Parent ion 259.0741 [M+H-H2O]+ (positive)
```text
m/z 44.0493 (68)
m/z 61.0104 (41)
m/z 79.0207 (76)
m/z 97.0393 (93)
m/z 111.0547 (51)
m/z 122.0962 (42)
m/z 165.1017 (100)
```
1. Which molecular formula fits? C10H16N2O5S
2. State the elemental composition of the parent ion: C10H15N2O4S+
3. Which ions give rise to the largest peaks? 165.1017 C9H13N2O+; 97.0393 C4H5N2O+; 79.0207 C2H7OS+
4. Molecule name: Biotin sulfone
5. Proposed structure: O=C(O)CCCCC1C2NC(=O)NC2CS1(=O)=O
6. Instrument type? Orbitrap ID-X
7. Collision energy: 60% (normalized)
